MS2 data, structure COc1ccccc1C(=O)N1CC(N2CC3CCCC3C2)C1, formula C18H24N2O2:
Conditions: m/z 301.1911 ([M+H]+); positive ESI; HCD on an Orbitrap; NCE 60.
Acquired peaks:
abundant (>30%): m/z 135.044, 150.128
less abundant (5-30%): m/z 124.112, 95.049, 81.070
low abundance (<5%): m/z 79.054, 95.085, 105.045, 93.070, 68.049, 70.065, 77.038, 67.054
